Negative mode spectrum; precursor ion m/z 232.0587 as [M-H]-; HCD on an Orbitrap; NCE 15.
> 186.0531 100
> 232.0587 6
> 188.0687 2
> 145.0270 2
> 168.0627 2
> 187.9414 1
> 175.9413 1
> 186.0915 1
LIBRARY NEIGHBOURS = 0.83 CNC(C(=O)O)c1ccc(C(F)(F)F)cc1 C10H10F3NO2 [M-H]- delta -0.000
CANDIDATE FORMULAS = C8H7N7O2 (-0.6 ppm), C8H15N3OS2 (+1.4 ppm), C10H10F3NO2 (-1.7 ppm), C13H9F2NO (+3.2 ppm); 5 CHNOPSFCl formulas within 5 ppm
FORMULA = C10H10F3NO2
FRAGMENTS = 186.0531 C9H7F3N-
SMILES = CC(N)(C(=O)O)c1cccc(C(F)(F)F)c1
